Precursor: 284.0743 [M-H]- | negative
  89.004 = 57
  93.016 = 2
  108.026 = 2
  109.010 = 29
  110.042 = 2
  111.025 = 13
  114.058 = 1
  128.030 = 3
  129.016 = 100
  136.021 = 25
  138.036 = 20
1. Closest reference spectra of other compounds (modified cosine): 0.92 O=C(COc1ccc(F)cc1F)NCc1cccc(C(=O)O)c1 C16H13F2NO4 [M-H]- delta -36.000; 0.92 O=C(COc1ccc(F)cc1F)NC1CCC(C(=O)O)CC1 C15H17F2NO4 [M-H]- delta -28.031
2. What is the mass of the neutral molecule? 285.0813
3. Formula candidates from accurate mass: C11H16ClN5S (+0.3 ppm), C13H13F2NO4 (+1.1 ppm), C7H14F2N5O3P (+4.7 ppm), C12H11N7S (+6.7 ppm); 32 CHNOPSFCl formulas within 10 ppm
4. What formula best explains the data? C13H13F2NO4
5. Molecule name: (1s,3s)-3-[2-(2,4-difluorophenoxy)acetamido]cyclobutane-1-carboxylic acid
6. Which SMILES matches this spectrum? O=C(COc1ccc(F)cc1F)NC1CC(C(=O)O)C1
7. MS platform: Bruker timsTOF Pro 2
8. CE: 60 eV
9. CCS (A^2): 160.9
